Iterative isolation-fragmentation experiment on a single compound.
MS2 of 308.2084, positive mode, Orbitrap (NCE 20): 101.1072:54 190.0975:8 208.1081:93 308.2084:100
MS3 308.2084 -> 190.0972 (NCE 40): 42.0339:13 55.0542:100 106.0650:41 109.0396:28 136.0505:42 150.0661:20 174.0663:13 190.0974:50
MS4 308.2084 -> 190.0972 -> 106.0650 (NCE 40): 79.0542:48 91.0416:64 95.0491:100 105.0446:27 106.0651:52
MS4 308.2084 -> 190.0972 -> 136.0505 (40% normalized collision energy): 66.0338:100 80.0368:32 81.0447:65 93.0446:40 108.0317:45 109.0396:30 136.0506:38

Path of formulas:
C15H26N5O2+ -(C5H14N2O)-> C10H12N3O+ -(C3H4N2O)-> C7H8N+
C15H26N5O2+ -(C5H14N2O)-> C10H12N3O+ -(C4H6)-> C6H6N3O+
1. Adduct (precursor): [M+H]+
2. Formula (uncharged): C15H25N5O2
3. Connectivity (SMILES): COc1nccc(C(=O)NCC(C)(C)N2CCN(C)CC2)n1
